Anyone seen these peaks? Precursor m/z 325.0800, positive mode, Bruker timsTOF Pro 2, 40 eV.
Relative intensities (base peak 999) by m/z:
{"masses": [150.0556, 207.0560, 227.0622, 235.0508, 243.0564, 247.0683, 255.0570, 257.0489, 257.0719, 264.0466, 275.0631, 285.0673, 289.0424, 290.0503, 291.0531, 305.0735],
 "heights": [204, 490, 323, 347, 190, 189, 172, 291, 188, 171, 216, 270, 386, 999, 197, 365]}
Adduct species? [M+H]+. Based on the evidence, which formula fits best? C15H11F3N2O3. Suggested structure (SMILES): CN(C(=O)c1cccnc1C(F)(F)F)c1ccc2c(c1)OCO2.
